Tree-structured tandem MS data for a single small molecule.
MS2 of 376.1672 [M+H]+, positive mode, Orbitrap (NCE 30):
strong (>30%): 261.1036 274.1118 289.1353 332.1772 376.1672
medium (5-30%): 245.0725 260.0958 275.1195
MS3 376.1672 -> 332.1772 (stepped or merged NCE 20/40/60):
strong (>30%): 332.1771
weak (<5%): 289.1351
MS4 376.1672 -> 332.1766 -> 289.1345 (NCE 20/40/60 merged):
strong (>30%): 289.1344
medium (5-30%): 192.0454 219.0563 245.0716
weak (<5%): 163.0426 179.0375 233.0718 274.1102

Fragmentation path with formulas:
C19H23FN3O4+ -(CO2)-> C18H23FN3O2+ -(C2H5N)-> C16H18FN2O2+
Candidate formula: C19H22FN3O4. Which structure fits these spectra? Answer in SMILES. Fc1cc2c(=O)c(C(=O)O)cn(C3CC3)c2c(OC)c1N1CCNC(C)C1. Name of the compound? Gatifloxacin.
